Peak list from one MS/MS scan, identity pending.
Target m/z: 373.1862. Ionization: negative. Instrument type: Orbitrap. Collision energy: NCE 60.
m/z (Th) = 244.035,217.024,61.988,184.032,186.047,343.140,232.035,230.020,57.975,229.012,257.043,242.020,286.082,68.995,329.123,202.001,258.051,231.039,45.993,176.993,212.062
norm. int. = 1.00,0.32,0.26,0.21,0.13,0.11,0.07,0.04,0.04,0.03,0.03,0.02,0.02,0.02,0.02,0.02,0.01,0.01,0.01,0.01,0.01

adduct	[M-H]-
formula	C20H27FN4S
smiles	c1(F)ccc2nc(SC)c(C#N)c(NC(C)CCCN(CC)CC)c2c1
